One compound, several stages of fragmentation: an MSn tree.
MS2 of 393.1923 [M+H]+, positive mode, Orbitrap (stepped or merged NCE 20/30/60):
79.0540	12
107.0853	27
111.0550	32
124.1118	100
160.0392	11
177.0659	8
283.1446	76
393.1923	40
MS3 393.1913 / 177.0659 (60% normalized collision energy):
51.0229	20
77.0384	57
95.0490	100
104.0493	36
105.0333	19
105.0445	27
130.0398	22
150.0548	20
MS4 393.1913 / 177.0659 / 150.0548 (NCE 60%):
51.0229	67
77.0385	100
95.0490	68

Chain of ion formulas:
C22H25N4O3+, minus C13H16N2O gives C9H9N2O2+, minus CHN gives C8H8NO2+
{"formula": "C22H24N4O3", "smiles": "Cc1cnc(OCC23CCCC2CN(C(=O)Cc2noc4ccccc24)C3)nc1"}
